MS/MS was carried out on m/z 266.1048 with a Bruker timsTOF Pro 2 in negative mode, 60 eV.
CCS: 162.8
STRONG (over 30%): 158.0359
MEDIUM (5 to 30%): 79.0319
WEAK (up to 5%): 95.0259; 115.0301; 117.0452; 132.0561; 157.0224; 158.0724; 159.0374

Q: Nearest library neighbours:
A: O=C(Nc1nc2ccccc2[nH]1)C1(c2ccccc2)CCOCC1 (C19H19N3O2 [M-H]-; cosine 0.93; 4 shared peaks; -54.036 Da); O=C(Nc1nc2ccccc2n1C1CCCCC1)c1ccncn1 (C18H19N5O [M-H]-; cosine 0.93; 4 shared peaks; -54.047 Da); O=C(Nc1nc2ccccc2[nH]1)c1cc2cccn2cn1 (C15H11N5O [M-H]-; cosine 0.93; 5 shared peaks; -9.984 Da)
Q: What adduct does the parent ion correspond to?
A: [M-H]-
Q: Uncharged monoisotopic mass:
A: 267.1120
Q: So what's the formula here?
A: C14H13N5O
Q: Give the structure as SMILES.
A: CCn1c(NC(=O)c2ccncn2)nc2ccccc21
Q: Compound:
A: N-(1-ethyl-1H-1,3-benzodiazol-2-yl)pyrimidine-4-carboxamide
